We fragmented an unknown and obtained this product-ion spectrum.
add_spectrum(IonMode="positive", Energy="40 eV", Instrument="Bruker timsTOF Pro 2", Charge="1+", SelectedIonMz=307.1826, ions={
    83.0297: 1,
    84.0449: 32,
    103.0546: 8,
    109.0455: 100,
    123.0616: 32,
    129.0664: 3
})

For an [M+H]+ ion, the uncharged species has mass 307.1826 - 1.0073 = 306.1753 Da.
Considering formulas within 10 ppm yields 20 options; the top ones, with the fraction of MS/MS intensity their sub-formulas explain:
C10H23FN8S +0.9 ppm, 94%
C17H23FN2O2 +3.2 ppm, 100%
C10H20F2N8O +8.2 ppm, 95%
C12H21F3N6 -8.7 ppm, 94%
C22H23F -10.0 ppm, 80%
Since C17H23FN2O2 explains more fragment intensity than any rival, it was chosen (+3.2 ppm, RDBE 7).
Subformula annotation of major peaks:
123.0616 C8H8F+, loss of C9H16N2O2
109.0455 C7H6F+, loss of C10H18N2O2; fluorobenzyl
103.0546 C8H7+, loss of C9H17FN2O2
84.0449 C4H6NO+, loss of C13H18FNO
Suggested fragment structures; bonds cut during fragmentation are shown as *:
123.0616 *CC(*)c1ccc(F)cc1
109.0455 *C(*)c1ccc(F)cc1
84.0449 *C1CCC(=O)N1
Conclusion: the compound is c1cc(F)ccc1C(CC(C)(C)C)NC(=O)C1CCC(=O)N1, formula C17H23FN2O2.
